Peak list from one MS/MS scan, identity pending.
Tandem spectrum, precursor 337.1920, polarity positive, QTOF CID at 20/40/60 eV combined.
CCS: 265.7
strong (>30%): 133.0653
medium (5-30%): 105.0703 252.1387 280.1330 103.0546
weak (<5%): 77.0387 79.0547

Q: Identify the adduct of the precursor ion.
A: [M+H]+
Q: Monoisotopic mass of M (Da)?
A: 336.1838
Q: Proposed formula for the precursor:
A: C21H25N2O2+
Q: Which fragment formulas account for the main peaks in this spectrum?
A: 252.1387 C17H18NO+, 133.0653 C9H9O+, 105.0703 C8H9+
Q: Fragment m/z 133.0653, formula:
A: C9H9O+
Q: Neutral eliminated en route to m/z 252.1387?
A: C4H7NO
Q: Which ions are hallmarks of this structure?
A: 77.0387 = phenyl
Q: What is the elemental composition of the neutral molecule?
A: C21H24N2O2
Q: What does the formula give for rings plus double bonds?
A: 11
Q: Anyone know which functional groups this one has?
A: amide; benzene ring
Q: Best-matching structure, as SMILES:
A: Cc1ccc(C(=O)NC(Cc2ccccc2)C(=O)NC2CC2)c(C)c1
